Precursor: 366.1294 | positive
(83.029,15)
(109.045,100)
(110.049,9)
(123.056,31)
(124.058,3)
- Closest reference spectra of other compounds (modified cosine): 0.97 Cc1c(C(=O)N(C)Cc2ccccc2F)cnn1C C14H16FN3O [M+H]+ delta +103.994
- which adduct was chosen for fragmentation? [M+H]+
- What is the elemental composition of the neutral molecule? C17H20FN3O3S
- Annotated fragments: 123.056 C6H7N2O+, 109.045 C7H6F+
- Telltale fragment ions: 109.045 = fluorobenzyl
- functional_groups: amide, sulfone, benzene ring, pyrazole, aryl fluoride
- Suggested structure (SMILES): Cc1cc(C(=O)N(Cc2ccccc2F)C2CCS(=O)(=O)C2)n(C)n1
- Instrument: Bruker timsTOF Pro 2
- Collision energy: 60 eV
- Collision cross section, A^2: 183.1
